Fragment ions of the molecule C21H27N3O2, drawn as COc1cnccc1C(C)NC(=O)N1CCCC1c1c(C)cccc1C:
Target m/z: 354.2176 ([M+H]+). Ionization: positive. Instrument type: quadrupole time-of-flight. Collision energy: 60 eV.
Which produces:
95.0367 999
105.0701 288
108.0446 424
110.0602 461
119.0858 353
121.0399 461
129.0702 498
131.0857 307
136.0631 323
136.0760 410
137.0713 282
137.0837 342
144.0937 486
159.1173 246
164.0585 881
179.0817 996
